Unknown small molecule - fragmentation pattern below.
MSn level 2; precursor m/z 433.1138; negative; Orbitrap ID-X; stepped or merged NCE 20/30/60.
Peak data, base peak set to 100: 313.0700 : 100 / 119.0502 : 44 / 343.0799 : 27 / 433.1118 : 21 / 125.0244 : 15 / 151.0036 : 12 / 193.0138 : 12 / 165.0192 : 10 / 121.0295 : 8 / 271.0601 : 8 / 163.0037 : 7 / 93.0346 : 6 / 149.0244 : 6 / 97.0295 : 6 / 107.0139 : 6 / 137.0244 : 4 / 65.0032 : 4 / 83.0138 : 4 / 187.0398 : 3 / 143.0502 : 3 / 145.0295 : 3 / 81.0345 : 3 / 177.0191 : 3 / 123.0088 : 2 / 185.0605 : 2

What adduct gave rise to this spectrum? [M-H]-. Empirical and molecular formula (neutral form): C21H22O10. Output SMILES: O=C1CC(c2ccc(O)cc2)Oc2cc(O)c(C3OC(CO)C(O)C(O)C3O)c(O)c21. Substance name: Naringenin-6-C-glucoside.
